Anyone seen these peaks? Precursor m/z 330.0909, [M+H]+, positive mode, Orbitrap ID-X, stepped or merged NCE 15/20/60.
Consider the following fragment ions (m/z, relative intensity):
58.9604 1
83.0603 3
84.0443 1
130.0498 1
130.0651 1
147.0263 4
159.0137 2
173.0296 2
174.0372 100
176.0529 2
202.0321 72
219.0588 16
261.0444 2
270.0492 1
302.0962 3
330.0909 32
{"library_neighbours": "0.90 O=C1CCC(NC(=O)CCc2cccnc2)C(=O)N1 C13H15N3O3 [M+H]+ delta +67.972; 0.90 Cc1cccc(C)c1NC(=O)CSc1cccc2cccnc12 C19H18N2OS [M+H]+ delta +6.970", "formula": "C16H15N3O3S", "precursor_ion": "C16H16N3O3S+", "smiles": "C(=O)(NC1CCC(=O)NC1=O)c1cccc(-c2nc(C)cs2)c1"}
